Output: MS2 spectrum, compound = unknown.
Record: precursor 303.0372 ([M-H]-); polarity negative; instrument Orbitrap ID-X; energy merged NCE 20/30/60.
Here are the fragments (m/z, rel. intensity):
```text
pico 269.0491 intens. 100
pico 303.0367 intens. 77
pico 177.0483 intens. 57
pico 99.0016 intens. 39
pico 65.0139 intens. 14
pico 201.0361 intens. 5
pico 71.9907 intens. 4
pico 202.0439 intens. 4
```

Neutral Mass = 304.0453
Precursor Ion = C13H11N4OS2-
Fragments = 202.0439 C10H8N3S-, 201.0361 C10H7N3S-, 177.0483 C9H9N2S-, 99.0016 C3H3N2S-
Formula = C13H12N4OS2
Rdbe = 10
Groups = amide; pyridine; thiophene; thiazole
Smiles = Cc1cc(C)c2c(N)c(C(=O)Nc3nccs3)sc2n1
